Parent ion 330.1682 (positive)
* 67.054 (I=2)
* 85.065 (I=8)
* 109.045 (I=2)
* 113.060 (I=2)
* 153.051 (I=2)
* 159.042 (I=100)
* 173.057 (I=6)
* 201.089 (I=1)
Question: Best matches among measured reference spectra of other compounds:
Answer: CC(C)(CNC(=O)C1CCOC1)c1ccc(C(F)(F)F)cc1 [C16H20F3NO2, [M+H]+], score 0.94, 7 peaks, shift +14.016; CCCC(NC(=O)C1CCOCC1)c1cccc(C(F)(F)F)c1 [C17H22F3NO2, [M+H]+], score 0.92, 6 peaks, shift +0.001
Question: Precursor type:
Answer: [M+H]+
Question: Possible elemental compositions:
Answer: C13H28ClNO6 (+1.2 ppm), C17H22F3NO2 (+2.0 ppm), C13H29Cl2N3O2 (-8.4 ppm), C12H20F5N5 (-9.0 ppm), C16H28NO2PS (+9.4 ppm); 40 CHNOPSFCl formulas within 10 ppm
Question: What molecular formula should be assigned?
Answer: C17H22F3NO2
Question: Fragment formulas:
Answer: 159.042 C8H6F3+; 85.065 C5H9O+
Question: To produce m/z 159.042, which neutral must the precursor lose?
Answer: C9H17NO2
Question: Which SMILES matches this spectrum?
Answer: CC(C)C(NC(=O)C1CCOCC1)c1cccc(C(F)(F)F)c1
Question: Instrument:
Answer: Bruker timsTOF Pro 2
Question: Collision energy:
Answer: 40 eV
Question: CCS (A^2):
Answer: 175.8
